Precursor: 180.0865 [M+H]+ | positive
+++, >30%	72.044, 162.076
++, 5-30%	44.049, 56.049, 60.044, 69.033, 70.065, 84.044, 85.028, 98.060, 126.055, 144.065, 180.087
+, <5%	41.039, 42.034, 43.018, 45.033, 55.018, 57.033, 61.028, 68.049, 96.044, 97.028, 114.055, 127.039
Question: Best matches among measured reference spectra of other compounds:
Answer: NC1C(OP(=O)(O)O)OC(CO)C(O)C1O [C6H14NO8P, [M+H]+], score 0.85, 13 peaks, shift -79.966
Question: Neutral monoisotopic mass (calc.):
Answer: 179.0794
Question: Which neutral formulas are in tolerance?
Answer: C6H13NO5 (-0.8 ppm)
Question: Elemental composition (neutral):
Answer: C6H13NO5
Question: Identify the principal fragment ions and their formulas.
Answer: 162.076 C6H12NO4+, 84.044 C4H6NO+, 72.044 C3H6NO+, 60.044 C2H6NO+, 44.049 C2H6N+
Question: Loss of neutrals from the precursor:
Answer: H2O (water) to 162.076
Question: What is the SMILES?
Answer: C(O)C(O)C(O)C(O)C(N)C=O
Question: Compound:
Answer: 2-Amino-2-deoxymannose
Question: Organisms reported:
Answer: Escherichia coli
Question: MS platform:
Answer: Orbitrap ID-X, MSn scans merged into one pseudo-MS2
Question: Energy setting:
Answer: merged NCE 15/20/40/60
